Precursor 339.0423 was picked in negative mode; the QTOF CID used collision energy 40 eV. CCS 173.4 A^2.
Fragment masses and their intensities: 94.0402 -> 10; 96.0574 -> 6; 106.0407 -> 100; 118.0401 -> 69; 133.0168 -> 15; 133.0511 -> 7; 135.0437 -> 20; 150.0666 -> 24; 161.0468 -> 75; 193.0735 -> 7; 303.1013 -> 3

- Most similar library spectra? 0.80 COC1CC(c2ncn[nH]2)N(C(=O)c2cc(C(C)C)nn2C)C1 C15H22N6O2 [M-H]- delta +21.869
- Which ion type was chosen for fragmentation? [M-H]-
- Monoisotopic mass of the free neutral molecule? 340.0494
- Give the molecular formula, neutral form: C14H14Cl2N4O2
- Main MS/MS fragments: 161.0468 C7H5N4O-; 118.0401 C6H4N3-; 106.0407 C5H4N3-
- Give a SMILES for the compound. COC1CC(c2ncn[nH]2)N(C(=O)c2cccc(Cl)c2Cl)C1
